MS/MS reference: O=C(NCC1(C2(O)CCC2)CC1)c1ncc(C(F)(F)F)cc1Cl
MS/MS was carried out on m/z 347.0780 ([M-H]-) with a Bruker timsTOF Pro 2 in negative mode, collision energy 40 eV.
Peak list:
83.051:3 93.035:34 95.050:25 124.075:3 124.079:4 137.061:97 138.057:50 166.090:3 179.984:100 193.998:5 194.001:4
Collision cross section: 178.0
